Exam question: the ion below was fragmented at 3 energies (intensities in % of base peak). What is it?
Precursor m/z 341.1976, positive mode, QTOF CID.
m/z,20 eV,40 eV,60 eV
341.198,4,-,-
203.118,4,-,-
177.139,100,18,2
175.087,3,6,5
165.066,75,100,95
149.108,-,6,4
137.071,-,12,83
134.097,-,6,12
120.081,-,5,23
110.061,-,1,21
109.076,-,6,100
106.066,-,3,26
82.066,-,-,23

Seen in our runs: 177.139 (C11H17N2+) tops the low-energy scan, 109.076 (C6H9N2+) tops the high-energy scan.
adduct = [M+H]+
fragments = 177.139 C11H17N2+, 165.066 C8H9N2O2+, 137.071 C7H9N2O+, 134.097 C9H12N+, 120.081 C8H10N+, 110.061 C6H8NO+, 109.076 C6H9N2+, 106.066 C7H8N+
formula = C19H24N4O2
smiles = Cc1ccn(C)c(=O)c1NC(=O)N1CCCN(c2ccccc2)CC1
name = N-(1,4-dimethyl-2-oxo-1,2-dihydropyridin-3-yl)-4-phenyl-1,4-diazepane-1-carboxamide
